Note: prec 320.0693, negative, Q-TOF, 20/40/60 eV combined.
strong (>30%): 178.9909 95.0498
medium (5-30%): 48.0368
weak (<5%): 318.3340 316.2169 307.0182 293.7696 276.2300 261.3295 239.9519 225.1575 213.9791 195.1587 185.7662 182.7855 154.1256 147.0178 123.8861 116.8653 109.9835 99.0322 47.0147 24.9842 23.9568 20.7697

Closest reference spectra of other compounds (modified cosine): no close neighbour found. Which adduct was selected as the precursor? [M-H]-. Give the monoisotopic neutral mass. 321.0768. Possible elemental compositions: C16H16ClNO4 (-0.7 ppm), C15H16FN3S2 (-1.2 ppm), C10H11N9O2S (+2.9 ppm), C14H12F5NO2 (-7.0 ppm), C7H17F2N5O3S2 (+7.8 ppm); 74 CHNOPSFCl formulas within 10 ppm. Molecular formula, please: C16H16ClNO4. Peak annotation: 99.0322 C4H5NO2-, 95.0498 C6H7O-. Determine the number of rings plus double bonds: 9. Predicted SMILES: O=C(NCC1CCCC1O)c1cc(=O)c2cc(Cl)ccc2o1.
